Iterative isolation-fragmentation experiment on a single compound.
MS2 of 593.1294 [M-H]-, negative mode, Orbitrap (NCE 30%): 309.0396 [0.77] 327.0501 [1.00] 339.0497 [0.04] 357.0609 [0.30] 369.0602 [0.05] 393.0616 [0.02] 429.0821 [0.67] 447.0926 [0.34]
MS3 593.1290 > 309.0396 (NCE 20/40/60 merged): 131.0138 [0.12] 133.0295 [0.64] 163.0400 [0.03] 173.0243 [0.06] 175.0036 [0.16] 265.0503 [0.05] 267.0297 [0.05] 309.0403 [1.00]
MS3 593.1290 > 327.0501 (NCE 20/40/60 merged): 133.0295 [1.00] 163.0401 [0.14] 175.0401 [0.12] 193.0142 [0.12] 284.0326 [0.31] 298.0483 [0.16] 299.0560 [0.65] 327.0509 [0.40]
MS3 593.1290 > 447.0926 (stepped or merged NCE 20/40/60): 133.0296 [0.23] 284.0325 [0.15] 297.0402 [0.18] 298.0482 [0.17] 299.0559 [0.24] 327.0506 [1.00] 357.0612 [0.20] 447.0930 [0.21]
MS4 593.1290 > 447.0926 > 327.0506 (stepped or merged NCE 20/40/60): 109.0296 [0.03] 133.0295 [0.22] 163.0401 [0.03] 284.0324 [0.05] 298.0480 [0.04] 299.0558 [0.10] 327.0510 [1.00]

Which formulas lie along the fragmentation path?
C30H25O13- -(C13H16O7)-> C17H9O6-
C30H25O13- -(C13H14O6)-> C17H11O7-
C30H25O13- -(C9H6O2)-> C21H19O11- -(C4H8O4)-> C17H11O7-
Q: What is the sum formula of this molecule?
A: C30H26O13
Q: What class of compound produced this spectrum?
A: Phenylpropanoids and polyketides > Flavonoids
Q: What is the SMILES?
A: O=C(C=Cc1ccc(O)cc1)OC1C(c2c(O)cc(O)c3c(=O)cc(-c4ccc(O)c(O)c4)oc23)OC(CO)C(O)C1O
Q: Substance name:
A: Orientin-2''-O-p-trans-coumarate
